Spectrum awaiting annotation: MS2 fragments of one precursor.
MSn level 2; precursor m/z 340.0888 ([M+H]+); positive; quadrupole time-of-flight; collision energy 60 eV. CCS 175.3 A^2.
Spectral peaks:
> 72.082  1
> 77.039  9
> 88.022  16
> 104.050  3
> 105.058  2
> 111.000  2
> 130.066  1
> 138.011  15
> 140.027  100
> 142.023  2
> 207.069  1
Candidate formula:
C15H18ClN3O2S
Putative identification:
N-[1-(2-chlorophenyl)-2-oxopyrrolidin-3-yl]-N-methyl-1,3-thiazolidine-4-carboxamide
Give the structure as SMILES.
CN(C(=O)C1CSCN1)C1CCN(c2ccccc2Cl)C1=O
